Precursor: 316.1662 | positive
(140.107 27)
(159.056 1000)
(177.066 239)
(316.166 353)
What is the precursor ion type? [M+NH4]+. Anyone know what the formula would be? C17H18N2O3. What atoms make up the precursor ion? C17H22N3O3+. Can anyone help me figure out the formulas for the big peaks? 177.066 C9H9N2O2+, 159.056 C9H7N2O+. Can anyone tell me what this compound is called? 3-[4-({[(3-hydroxyphenyl)methyl]amino}methyl)phenyl]-1,3-oxazolidin-2-one. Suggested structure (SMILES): O=C1OCCN1c1ccc(CNCc2cccc(O)c2)cc1. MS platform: Bruker timsTOF Pro 2. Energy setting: 20 eV. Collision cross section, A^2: 174.9.
